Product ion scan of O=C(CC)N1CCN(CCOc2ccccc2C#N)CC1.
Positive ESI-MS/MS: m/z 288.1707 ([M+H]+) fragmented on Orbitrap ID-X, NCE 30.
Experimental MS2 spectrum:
MINOR [up to 5%]: [57.0335 [C3H5O+]; 230.1287 [C13H16N3O+]]
MODERATE [5 to 30%]: [245.1285 [C14H17N2O2+]; 126.0912 [C7H12NO+]; 189.1022 [C11H13N2O+]; 288.1708 [C16H22N3O2+]]
MAJOR [over 30%]: [232.1444 [C13H18N3O+]]
